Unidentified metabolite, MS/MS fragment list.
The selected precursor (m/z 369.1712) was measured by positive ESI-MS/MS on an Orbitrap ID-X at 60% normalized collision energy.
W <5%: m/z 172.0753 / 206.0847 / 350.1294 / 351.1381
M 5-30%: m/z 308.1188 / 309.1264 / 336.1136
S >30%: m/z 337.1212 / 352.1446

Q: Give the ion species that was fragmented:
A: [M+H]+
Q: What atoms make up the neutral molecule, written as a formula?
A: C23H20N4O
Q: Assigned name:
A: cFMS Receptor Inhibitor II
Q: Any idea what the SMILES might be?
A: Cc1ccc(Nc2c(C(N)=O)cnc3cc(-c4ccncc4)ccc23)cc1C
